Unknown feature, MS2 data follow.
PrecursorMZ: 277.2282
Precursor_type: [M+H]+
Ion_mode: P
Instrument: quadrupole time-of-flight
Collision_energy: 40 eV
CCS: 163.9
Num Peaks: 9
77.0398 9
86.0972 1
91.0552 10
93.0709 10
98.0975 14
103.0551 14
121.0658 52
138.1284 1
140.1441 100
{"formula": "C17H28N2O", "groups": "phenol; secondary amine; tertiary amine; benzene ring; piperidine", "smiles": "CCCN1CCC(CNC(C)c2cccc(O)c2)CC1"}
